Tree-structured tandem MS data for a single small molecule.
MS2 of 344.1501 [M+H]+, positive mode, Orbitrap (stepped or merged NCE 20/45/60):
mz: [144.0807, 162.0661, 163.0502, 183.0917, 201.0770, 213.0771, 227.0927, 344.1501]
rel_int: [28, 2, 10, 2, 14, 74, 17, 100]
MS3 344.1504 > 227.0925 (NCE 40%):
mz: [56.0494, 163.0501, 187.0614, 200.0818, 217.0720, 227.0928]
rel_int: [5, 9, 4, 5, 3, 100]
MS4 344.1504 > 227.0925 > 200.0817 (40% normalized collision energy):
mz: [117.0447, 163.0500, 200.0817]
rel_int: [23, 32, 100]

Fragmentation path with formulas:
C20H18N5O+ -(C8H7N)-> C12H11N4O+ -(CHN)-> C11H10N3O+
- What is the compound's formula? C20H17N5O
- Assigned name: 7-(2-furyl)-2-[3-(1H-indol-3-yl)propyl][1,2,4]triazolo[1,5-a]pyrimidine
- Report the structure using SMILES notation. c1coc(-c2ccnc3nc(CCCc4c[nH]c5ccccc45)nn23)c1
